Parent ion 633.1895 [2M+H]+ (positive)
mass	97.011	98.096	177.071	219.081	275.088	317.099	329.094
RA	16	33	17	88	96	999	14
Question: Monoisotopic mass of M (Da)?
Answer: 316.0915
Question: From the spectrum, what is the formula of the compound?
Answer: C13H20N2O3S2
Question: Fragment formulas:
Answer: 317.099 C13H21N2O3S2+, 275.088 C11H19N2O2S2+, 98.096 C6H12N+
Question: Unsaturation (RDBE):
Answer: 5
Question: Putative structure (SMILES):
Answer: c1(C)ccc(S(=O)(=O)NCC2CCN(C(C)=O)CC2)s1
Question: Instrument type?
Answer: Bruker timsTOF Pro 2
Question: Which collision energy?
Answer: 40 eV
Question: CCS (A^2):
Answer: 235.5
